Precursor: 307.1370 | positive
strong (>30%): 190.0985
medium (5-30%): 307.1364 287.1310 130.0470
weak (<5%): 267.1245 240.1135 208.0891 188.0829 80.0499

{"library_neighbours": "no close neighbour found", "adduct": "[M+H]+", "formula": "C15H16F2N4O", "fragments": "287.1310 C15H16FN4O+, 267.1245 C15H15N4O+, 190.0985 C10H12N3O+, 130.0470 C6H6F2N+", "smiles": "O=C1CCCN1c1ccc(NCc2cccn2C(F)F)nc1", "instrument": "Bruker timsTOF Pro 2", "collision_energy": "20 eV", "ccs": "168.0"}
